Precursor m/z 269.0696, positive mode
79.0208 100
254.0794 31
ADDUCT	[M+Na]+
CANDIDATE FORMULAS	C13H11FN2O2 (-0.3 ppm), C5H13ClF2N6O (-1.5 ppm), C14H15O2P (-2.4 ppm); 12 CHNOPSFCl formulas within 5 ppm
FORMULA	C13H11FN2O2
INSTRUMENT	Orbitrap ID-X
COLLISION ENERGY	NCE 60
